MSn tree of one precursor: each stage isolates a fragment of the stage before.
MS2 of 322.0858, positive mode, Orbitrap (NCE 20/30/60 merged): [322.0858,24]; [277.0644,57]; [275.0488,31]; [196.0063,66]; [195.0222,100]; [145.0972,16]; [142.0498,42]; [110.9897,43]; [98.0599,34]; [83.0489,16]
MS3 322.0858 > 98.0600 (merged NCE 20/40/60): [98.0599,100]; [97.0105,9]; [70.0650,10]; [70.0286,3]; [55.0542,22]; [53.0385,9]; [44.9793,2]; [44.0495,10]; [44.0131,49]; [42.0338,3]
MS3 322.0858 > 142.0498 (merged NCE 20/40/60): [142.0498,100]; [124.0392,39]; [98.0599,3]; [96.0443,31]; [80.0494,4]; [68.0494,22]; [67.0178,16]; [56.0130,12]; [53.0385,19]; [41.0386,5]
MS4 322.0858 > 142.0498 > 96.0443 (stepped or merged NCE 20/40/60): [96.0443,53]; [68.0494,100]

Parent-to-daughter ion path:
C14H16N3O4S+ -(C9H8N2O3S)-> C5H8NO+
C14H16N3O4S+ -(C8H8N2OS)-> C6H8NO3+ -(CH2O2)-> C5H6NO+
Which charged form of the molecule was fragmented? [M+H]+
Chemical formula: C14H15N3O4S
Propose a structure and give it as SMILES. o1nc(C(=O)N2CCC(O)(C(N)=O)CC2)cc1-c1cccs1
